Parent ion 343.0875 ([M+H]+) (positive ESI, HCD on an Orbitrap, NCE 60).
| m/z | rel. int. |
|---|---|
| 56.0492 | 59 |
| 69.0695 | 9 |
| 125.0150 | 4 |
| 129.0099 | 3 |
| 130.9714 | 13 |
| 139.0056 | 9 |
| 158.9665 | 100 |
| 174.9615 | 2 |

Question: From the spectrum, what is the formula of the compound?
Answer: C15H19ClN2O3S
Question: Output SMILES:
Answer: C1CCC(NC(=O)N2CC(S(=O)(=O)c3ccc(Cl)cc3)C2)C1
